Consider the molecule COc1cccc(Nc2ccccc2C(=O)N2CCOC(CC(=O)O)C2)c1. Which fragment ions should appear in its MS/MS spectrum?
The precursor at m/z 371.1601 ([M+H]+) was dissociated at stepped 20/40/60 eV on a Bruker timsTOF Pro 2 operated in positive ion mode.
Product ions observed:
154.066(2.8)
183.069(55.6)
211.063(8.9)
226.087(100.0)
Collision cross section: 183.5
